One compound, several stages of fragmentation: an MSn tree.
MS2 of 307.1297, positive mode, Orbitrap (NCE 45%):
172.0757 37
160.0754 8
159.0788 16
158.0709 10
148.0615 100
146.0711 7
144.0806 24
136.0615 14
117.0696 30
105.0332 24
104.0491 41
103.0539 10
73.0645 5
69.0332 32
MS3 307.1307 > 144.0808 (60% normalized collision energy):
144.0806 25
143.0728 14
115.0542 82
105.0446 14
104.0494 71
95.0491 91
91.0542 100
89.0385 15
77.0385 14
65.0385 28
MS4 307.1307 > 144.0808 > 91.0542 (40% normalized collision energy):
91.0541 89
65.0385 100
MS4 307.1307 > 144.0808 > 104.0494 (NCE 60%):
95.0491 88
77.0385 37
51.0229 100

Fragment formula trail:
C16H15N6O+ -(C6H5N5O)-> C10H10N+ -(C3H3N)-> C7H7+
C16H15N6O+ -(C6H5N5O)-> C10H10N+ -(C3H4)-> C7H6N+
Fragmented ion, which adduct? [M+H]+
Which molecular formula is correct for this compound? C16H14N6O
Assigned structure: c1ccc(-c2nc(CCNc3ncnc4[nH]ncc34)co2)cc1
